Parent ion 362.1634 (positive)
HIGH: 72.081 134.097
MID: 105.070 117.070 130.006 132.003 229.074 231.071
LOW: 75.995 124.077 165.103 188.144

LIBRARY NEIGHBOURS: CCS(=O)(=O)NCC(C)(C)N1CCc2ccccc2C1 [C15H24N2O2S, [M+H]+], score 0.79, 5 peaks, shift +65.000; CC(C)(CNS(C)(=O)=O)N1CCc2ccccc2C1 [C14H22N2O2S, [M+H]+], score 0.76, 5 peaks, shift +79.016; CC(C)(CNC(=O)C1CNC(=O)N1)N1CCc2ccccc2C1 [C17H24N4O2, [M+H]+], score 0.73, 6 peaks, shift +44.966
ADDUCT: [M+H]+
FORMULA: C19H24ClN3O2
FRAGMENTS: 229.074 C10H14ClN2O2+, 134.097 C9H12N+, 130.006 C5H5ClNO+, 117.070 C9H9+, 105.070 C8H9+, 75.995 C2H3ClN+, 72.081 C4H10N+
GROUPS: amide; tertiary amine; benzene ring; aryl chloride
SMILES: Cc1noc(Cl)c1CC(=O)NCC(C)(C)N1CCc2ccccc2C1
NAME: 2-(5-chloro-3-methyl-1,2-oxazol-4-yl)-N-[2-methyl-2-(1,2,3,4-tetrahydroisoquinolin-2-yl)propyl]acetamide
INSTRUMENT: Bruker timsTOF Pro 2
COLLISION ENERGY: 40 eV
CCS: 184.2
